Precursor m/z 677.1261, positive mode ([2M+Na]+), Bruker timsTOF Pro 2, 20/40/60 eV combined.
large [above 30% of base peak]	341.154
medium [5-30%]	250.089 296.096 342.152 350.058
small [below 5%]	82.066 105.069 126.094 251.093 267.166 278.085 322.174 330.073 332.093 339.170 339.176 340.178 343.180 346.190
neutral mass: 327.0689
formula: C13H14FN3O4S
groups: alcohol, sulfonamide, benzene ring, pyrrolidine, pyrazole, aryl fluoride
smiles: O=S(=O)(c1cnn(-c2ccccc2F)c1)N1CC(O)C(O)C1
